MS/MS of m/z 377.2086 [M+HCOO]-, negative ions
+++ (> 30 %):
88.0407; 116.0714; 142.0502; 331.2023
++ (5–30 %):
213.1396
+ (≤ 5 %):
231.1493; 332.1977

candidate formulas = C19H28N2O3 (+1.2 ppm), C16H29FN2O4 (-2.2 ppm), C9H26F2N8O3 (+2.4 ppm), C14H29ClN6O (+3.8 ppm), C13H29N6O2P (+4.3 ppm); 18 CHNOPSFCl formulas within 10 ppm
formula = C19H28N2O3
fragments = 331.2023 C19H27N2O3-; 213.1396 C14H17N2-; 142.0502 C6H8NO3-; 116.0714 C5H10NO2-; 88.0407 C3H6NO2-
rdbe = 7
groups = alcohol; urea; benzene ring
name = 1-[(1-benzylcyclopentyl)methyl]-3-[(3-hydroxyoxolan-3-yl)methyl]urea
smiles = N(CC1(O)CCOC1)C(=O)NCC1(Cc2ccccc2)CCCC1
instrument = Bruker timsTOF Pro 2
collision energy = 40 eV
ccs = 194.7
